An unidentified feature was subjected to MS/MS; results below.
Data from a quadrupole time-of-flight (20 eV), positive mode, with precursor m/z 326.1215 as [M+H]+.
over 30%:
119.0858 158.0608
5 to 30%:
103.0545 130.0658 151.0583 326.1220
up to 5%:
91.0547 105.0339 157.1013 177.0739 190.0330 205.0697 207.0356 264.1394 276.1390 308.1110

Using [M+H]+, the arithmetic 326.1215 - 1.0073 gives 325.1142 Da for M.
Candidates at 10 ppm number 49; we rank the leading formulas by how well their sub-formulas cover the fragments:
C10H21FN5O2PS +1.4 ppm, 100%
C19H19NO2S +1.8 ppm, 100%
C16H20FNO3S -1.8 ppm, 97%
C9H17F2N7O2S +3.0 ppm, 97%
C11H15N7O5 +2.3 ppm, 95%
Rather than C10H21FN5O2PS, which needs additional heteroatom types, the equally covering C19H19NO2S is selected (+1.8 ppm, RDBE 11).
Peak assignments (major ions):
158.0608 C10H8NO+, loss of C9H12OS
151.0583 C9H11S+, loss of C10H9NO2
130.0658 C9H8N+, loss of C10H12O2S
119.0858 C9H11+, loss of C10H9NO2S
103.0545 C8H7+, loss of C11H13NO2S
The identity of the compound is Cc1cc(C)cc(CS(=O)Cc2coc(-c3ccccc3)n2)c1, formula C19H19NO2S.
